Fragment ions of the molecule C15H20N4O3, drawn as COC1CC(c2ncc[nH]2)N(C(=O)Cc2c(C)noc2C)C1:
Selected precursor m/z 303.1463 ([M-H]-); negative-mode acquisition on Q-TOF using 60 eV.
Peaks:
66.0352: 6, 67.0202: 7, 67.0306: 4, 81.0474: 4, 92.0261: 57, 105.0466: 4,
106.0543: 19, 107.0611: 100, 109.0283: 5, 117.0436: 3, 117.0484: 7, 118.0401: 3,
132.0568: 37, 134.0721: 30, 134.0765: 6, 134.0795: 5, 143.0635: 3, 164.0840: 5,
166.0967: 5, 197.0280: 4
CCS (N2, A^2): 171.5
